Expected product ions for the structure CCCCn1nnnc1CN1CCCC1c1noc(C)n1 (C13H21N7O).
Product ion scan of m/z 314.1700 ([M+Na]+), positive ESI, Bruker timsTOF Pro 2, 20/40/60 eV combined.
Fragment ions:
314.170  57
230.138  40
208.156  59
180.153  2
166.098  5
137.072  3
126.128  4
124.087  2
111.093  100
109.076  2
97.077  3
84.081  7
83.075  3
82.065  15
78.034  3
70.066  4
